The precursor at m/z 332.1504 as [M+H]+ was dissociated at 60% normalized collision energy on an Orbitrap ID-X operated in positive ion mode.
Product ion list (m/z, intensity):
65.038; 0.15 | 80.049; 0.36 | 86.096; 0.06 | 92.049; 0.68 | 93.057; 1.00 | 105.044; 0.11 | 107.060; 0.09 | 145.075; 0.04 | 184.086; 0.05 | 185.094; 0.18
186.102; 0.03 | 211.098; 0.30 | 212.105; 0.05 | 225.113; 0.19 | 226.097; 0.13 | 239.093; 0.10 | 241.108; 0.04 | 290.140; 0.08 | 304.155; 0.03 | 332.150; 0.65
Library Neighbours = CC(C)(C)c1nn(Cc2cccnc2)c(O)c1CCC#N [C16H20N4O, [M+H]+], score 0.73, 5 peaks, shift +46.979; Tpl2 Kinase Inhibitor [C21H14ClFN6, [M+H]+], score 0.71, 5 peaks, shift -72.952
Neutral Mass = 331.1433
Formula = C19H17N5O
Fragments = 93.057 C6H7N+, 92.049 C6H6N+, 80.049 C5H6N+
Smiles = Cc1nc(-c2cccnc2)nc2c1CCC(=O)N2Cc1ccncc1
Name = 4-METHYL-2-(PYRIDIN-3-YL)-8-[(PYRIDIN-4-YL)METHYL]-5H,6H,7H,8H-PYRIDO[2,3-D]PYRIMIDIN-7-ONE
